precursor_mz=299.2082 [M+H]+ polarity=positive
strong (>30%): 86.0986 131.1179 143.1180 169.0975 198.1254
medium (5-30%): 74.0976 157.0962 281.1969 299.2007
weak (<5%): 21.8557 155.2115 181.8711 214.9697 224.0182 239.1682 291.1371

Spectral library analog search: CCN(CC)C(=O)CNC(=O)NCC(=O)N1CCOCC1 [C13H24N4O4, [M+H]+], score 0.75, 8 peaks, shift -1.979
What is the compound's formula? C14H26N4O3
Output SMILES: CCN(CC)C(=O)CNC(=O)NCC(=O)NC1CCCC1
Identified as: 2-({[(cyclopentylcarbamoyl)methyl]carbamoyl}amino)-N,N-diethylacetamide
Instrument: Bruker timsTOF Pro 2
Which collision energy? 20 eV
CCS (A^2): 252.7
